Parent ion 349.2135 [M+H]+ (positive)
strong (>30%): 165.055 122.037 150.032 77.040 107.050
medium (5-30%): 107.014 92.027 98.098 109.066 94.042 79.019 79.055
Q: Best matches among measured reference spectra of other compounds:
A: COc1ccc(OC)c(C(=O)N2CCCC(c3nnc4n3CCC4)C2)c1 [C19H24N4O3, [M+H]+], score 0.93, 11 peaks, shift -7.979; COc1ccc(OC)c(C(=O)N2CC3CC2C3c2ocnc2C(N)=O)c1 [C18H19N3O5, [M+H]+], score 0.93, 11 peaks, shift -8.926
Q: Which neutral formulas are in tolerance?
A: C19H28N2O4 (+3.8 ppm), C13H29N6O3P (+6.7 ppm), C17H28N6S (-9.7 ppm), C11H27F3N6O3 (-9.9 ppm); 32 CHNOPSFCl formulas within 10 ppm
Q: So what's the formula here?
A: C19H28N2O4
Q: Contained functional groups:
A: amide, methoxy, tertiary amine, benzene ring, piperidine
Q: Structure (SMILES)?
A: COc1ccc(OC)c(C(=O)NC2CCN(CC3CCOC3)CC2)c1
Q: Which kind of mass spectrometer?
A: Bruker timsTOF Pro 2
Q: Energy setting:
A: 60 eV
Q: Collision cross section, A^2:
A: 187.5
